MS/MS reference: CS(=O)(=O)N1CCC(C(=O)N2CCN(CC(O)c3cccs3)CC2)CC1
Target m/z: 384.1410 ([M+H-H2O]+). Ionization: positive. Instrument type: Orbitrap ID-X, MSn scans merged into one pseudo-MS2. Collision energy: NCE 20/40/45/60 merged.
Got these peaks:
(56.0494 21)|(84.0805 72)|(91.0539 7)|(97.0759 7)|(108.0111 16)|(111.0262 10)|(152.0527 12)|(162.0582 60)|(194.0871 11)|(195.0950 33)|(306.1346 9)|(384.1411 100)
